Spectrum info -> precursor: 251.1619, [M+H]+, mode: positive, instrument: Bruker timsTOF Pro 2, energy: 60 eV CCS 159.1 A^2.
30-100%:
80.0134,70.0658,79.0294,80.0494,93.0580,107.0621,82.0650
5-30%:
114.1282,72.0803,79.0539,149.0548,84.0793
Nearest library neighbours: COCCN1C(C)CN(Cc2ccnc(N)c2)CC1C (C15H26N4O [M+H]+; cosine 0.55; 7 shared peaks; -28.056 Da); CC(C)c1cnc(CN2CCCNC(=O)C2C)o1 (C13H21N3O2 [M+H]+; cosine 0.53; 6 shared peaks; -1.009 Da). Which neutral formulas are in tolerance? C13H21F3O (+0.7 ppm), C11H18N6O (+1.7 ppm), C8H19FN6O2 (-2.9 ppm), C11H26N2S2 (+3.5 ppm), C10H23ClN4O (-5.7 ppm); 11 CHNOPSFCl formulas within 10 ppm. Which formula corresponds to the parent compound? C11H18N6O. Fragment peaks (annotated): 114.1282 C7H16N+; 84.0793 C5H10N+; 82.0650 C5H8N+; 80.0494 C5H6N+; 72.0803 C4H10N+; 70.0658 C4H8N+. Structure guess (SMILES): CCCN(CC(C)(C)O)c1ccc2nnnn2n1.
